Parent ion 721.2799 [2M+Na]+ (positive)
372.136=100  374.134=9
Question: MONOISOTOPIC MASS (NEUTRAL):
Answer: 349.1460
Question: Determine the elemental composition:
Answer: C17H23N3O3S
Question: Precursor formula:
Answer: C34H46N6NaO6S2+
Question: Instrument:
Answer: Bruker timsTOF Pro 2
Question: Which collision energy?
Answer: 20 eV
Question: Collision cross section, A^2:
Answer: 261.1
